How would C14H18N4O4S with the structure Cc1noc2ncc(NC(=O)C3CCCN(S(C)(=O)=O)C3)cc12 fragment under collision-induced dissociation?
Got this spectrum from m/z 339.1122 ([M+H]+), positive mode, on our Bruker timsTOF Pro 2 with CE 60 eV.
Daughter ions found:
Product m/z	Relative [%]	ion
68.050	4	C4H6N+
80.037	4
81.044	7
82.065	11	C5H8N+
83.073	8	C5H9N+
84.081	100	C5H10N+
109.040	6
110.061	8	C6H8NO+
121.040	4	C6H5N2O+
135.056	4	C7H7N2O+
148.051	5	C7H6N3O+
149.058	12
150.066	19	C7H8N3O+
162.062	5
176.045	16	C8H6N3O2+
204.077	9	C10H10N3O2+
Ion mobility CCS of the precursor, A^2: 175.6
